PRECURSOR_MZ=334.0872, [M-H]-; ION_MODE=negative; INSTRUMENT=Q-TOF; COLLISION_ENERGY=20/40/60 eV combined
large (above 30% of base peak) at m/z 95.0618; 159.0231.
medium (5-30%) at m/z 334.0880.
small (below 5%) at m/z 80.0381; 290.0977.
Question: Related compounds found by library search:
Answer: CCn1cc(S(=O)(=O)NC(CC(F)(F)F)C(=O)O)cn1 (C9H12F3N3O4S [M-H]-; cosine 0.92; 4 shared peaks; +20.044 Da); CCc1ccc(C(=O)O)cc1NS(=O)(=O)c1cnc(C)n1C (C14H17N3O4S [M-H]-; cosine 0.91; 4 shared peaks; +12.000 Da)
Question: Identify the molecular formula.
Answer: C15H17N3O4S
Question: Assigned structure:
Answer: c1ccc2c(c1)CN(S(=O)(=O)c1cn(C)nc1C)C(C(=O)O)C2
